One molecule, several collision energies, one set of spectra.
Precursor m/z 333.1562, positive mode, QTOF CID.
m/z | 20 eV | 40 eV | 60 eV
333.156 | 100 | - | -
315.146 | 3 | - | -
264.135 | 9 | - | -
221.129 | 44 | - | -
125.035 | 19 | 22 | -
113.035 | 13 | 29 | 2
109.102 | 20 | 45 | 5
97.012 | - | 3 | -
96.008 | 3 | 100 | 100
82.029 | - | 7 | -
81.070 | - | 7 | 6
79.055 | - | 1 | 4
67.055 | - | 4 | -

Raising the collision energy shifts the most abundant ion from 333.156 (C16H21N4O4+) to 96.008 (C4H2NO2+).
Question: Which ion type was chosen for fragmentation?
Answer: [M+H]+
Question: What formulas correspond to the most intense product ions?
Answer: 221.129 C12H17N2O2+, 125.035 C5H5N2O2+, 113.035 C4H5N2O2+, 109.102 C8H13+, 96.008 C4H2NO2+
Question: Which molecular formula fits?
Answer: C16H20N4O4
Question: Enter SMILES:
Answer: O=C(NCC1CCC(CNC(=O)c2ccon2)CC1)c1ccon1
Question: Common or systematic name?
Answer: N-[(4-{[(1,2-oxazol-3-yl)formamido]methyl}cyclohexyl)methyl]-1,2-oxazole-3-carboxamide
